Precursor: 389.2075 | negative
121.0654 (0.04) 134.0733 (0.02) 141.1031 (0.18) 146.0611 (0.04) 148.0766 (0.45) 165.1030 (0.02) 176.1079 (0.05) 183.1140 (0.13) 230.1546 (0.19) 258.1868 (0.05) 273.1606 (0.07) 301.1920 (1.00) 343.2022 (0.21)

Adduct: [M+HCOO]-
Formula: C20H28N2O3
Fragments: 343.2022 C20H27N2O3-, 301.1920 C18H25N2O2-, 230.1546 C15H20NO-, 148.0766 C9H10NO-, 141.1031 C7H13N2O-
Smiles: CCc1cccc2c1OCCC2NC(=O)C1(NC(C)=O)CCCCC1
Instrument: Bruker timsTOF Pro 2
Collision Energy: 40 eV
Ccs: 192.9
